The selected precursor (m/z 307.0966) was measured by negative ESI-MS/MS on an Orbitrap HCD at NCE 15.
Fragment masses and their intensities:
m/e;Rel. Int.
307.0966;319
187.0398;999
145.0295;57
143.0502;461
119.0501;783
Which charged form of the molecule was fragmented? [M-H]-. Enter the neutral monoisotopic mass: 308.1049. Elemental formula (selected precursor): C19H15O4-. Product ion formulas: 187.0398 C11H7O3-, 145.0295 C9H5O2-, 143.0502 C10H7O-, 119.0501 C8H7O-. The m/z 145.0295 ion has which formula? C9H5O2-. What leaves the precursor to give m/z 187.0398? C8H8O. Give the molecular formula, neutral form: C19H16O4. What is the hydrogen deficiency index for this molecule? 12. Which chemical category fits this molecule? Diarylheptanoids / Linear diarylheptanoids. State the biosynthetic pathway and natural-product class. Shikimates and Phenylpropanoids > Diarylheptanoids > Linear diarylheptanoids. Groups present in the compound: ketone; phenol; benzene ring. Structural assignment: O=C(C=Cc1ccc(O)cc1)CC(=O)C=Cc1ccc(O)cc1. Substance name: Bisdemethoxycurcumin. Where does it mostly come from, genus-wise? Curcuma.
